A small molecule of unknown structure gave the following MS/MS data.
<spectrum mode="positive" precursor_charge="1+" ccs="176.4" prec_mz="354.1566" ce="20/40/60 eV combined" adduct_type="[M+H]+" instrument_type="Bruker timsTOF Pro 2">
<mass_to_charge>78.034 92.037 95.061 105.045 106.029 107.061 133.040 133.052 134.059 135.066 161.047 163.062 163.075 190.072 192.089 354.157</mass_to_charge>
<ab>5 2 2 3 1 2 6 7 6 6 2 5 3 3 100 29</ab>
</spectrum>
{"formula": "C18H19N5O3", "groups": "amide; benzene ring; pyridine", "smiles": "CN(C(=O)c1cnc2c(c1)nnn2C)C(C)(C)c1ccc2c(c1)OCO2", "name": "N-[2-(1,3-dioxaindan-5-yl)propan-2-yl]-N,3-dimethyl-3H-[1,2,3]triazolo[4,5-b]pyridine-6-carboxamide"}
